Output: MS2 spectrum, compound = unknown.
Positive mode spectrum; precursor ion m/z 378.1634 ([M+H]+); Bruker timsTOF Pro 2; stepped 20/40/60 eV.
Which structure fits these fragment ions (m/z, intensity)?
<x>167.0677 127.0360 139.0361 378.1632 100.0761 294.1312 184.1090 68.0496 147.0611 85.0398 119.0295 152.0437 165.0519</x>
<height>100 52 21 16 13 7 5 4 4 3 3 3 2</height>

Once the [M+H]+ adduct is accounted for, M = 378.1634 - 1.0073 = 377.1561 Da.
94 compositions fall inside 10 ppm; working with C19H21F2N3O3 (+2.7 ppm; RDBE 10).
Peak-by-peak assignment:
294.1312 C16H18F2NO2+, loss of C3H4N2O
167.0677 C10H9F2+, loss of C9H13N3O3
139.0361 C8H5F2+, loss of C11H17N3O3
127.0360 C7H5F2+, loss of C12H17N3O3
119.0295 C8H4F+, loss of C11H18FN3O3
100.0761 C5H10NO+, loss of C14H12F2N2O2
85.0398 C3H5N2O+, loss of C16H17F2NO2
68.0496 C4H6N+, loss of C15H16F2N2O3
Final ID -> COC1CC(c2nnc(C)o2)N(C(=O)C2(c3ccc(F)cc3F)CCC2)C1 | C19H21F2N3O3
